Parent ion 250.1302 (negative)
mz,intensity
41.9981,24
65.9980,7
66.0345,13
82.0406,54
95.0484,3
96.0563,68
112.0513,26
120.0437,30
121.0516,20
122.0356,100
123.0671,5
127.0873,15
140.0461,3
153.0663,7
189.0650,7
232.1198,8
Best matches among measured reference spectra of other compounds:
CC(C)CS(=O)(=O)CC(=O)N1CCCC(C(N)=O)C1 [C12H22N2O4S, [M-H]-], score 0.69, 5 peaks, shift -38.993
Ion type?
[M-H]-
Candidate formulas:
C6H18ClN9 (+0.4 ppm), C11H25NOS2 (-1.1 ppm), C10H21NO6 (+2.3 ppm), C11H17N5O2 (-3.0 ppm)
What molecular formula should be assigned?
C11H17N5O2
What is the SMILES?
Cc1nc(CC(=O)N2CCCCC2C(N)=O)n[nH]1
Which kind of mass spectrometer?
Orbitrap ID-X
Which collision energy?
NCE 60
